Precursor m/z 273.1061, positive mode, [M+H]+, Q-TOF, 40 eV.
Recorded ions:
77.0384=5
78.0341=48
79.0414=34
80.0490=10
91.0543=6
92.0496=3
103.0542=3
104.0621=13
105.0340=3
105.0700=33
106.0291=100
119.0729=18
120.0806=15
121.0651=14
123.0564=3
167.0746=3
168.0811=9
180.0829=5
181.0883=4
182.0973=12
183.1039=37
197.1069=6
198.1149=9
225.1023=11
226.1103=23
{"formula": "C15H16N2OS", "smiles": "CSCc1cccc(CNC(=O)c2ccncc2)c1"}
